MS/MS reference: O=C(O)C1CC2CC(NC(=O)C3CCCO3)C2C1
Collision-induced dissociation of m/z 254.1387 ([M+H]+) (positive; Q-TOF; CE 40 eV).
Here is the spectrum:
#peak_mz  norm. int.
71.0492  0.88
77.0386  0.94
91.0543  1.00
93.0697  0.99
95.0864  0.05
111.0818  0.03
121.0651  0.03
Collision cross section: 162.6
